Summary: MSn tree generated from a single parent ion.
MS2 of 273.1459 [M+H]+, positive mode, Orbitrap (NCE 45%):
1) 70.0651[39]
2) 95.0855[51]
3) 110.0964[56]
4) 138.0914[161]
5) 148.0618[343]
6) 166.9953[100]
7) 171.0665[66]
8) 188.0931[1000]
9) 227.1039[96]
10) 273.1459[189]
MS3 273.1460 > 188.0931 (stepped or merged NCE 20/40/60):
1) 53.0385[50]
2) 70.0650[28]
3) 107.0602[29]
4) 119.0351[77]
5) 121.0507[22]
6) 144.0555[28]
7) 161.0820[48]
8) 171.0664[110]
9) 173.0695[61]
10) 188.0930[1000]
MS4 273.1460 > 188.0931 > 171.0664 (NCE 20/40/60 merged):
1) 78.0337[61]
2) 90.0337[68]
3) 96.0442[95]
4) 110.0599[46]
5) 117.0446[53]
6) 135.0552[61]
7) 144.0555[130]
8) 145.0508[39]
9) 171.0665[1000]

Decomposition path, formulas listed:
C13H17N6O+ -(C4H7NO)-> C9H10N5+ -(H3N)-> C9H7N4+
Q: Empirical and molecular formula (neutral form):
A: C13H16N6O
Q: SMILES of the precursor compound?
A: O=C1CCCN1C1CCN(c2ncnc3nc[nH]c23)C1
